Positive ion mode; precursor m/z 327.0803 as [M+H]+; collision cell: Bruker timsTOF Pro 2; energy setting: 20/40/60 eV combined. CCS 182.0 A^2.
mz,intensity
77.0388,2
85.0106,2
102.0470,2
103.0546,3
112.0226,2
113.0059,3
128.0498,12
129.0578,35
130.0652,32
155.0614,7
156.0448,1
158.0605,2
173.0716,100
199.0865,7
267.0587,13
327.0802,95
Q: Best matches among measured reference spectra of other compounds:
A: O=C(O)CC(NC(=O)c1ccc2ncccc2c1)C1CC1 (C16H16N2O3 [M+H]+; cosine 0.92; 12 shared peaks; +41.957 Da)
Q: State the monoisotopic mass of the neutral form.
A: 326.0725
Q: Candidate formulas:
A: C7H10ClF3N10 (-0.1 ppm), C17H14N2O3S (+1.6 ppm), C15H19O4PS (-3.5 ppm); 85 CHNOPSFCl formulas within 10 ppm
Q: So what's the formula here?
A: C17H14N2O3S
Q: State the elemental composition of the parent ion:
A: C17H15N2O3S+
Q: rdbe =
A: 12
Q: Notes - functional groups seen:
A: carboxylic acid; amide; benzene ring; pyridine; thiophene
Q: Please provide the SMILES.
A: C(C(=O)O)C(NC(=O)c1ccc2ncccc2c1)c1cccs1
